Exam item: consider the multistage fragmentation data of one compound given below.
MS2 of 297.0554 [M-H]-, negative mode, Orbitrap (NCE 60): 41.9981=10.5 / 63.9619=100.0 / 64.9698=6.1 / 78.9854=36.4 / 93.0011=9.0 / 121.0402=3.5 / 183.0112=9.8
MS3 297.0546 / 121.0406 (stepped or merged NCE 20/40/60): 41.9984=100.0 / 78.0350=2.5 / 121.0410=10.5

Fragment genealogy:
C12H13N2O5S-, minus C6H8O4S gives C6H5N2O-
Question: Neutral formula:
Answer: C12H14N2O5S
Question: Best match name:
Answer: 5-[(1,1-dioxo-1lambda6-thian-3-yl)carbamoyl]pyridine-2-carboxylic acid
Question: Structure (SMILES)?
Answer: C1C(NC(=O)c2ccc(C(=O)O)nc2)CCCS1(=O)=O
